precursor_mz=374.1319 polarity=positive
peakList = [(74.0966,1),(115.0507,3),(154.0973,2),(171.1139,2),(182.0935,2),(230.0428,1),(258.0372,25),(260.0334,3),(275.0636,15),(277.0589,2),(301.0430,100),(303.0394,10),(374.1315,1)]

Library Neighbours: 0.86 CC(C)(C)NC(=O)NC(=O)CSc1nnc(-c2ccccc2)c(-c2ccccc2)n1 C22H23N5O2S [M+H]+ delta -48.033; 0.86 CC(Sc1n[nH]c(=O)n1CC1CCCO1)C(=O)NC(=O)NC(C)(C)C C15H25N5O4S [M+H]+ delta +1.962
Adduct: [M+H]+
Candidate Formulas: C14H23N5O3S2 (+1.1 ppm), C10H22F2N7O2PS (-4.1 ppm), C13H22F3N3O4S (-9.9 ppm); 103 CHNOPSFCl formulas within 10 ppm
Formula: C14H23N5O3S2
Precursor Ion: C14H24N5O3S2+
Smiles: CC(Sc1nnc(N2CCOCC2)s1)C(=O)NC(=O)NC(C)(C)C
Instrument: Bruker timsTOF Pro 2
Collision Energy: 20 eV
Ccs: 192.9
